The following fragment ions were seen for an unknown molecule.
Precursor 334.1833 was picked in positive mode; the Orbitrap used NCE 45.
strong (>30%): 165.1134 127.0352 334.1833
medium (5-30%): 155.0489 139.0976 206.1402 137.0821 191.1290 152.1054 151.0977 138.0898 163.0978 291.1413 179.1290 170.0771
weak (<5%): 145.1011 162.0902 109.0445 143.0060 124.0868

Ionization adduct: [M+H]+. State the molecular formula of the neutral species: C17H21F2N5. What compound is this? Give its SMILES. CCNc1nccc(N2CCN(Cc3ccc(F)cc3F)CC2)n1.
